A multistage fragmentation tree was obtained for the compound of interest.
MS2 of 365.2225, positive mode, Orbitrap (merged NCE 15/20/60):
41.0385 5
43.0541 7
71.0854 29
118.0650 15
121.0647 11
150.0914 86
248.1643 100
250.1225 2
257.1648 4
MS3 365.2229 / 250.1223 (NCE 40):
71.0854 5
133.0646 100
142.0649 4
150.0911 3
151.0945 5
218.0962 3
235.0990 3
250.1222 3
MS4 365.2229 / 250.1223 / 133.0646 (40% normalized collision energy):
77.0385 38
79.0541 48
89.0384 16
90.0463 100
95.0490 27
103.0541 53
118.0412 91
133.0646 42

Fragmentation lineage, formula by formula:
C23H29N2O2+, minus C6H13NO gives C17H16NO+, minus C8H7N gives C9H9O+
Question: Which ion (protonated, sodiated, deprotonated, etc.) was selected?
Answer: [M+H]+
Question: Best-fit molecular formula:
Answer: C23H28N2O2
Question: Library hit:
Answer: 2-ethyl-N-[2-(1H-indol-3-yl)-2-(4-methoxyphenyl)ethyl]butanamide
Question: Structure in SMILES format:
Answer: CCC(CC)C(=O)NCC(c1ccc(OC)cc1)c1c[nH]c2ccccc12
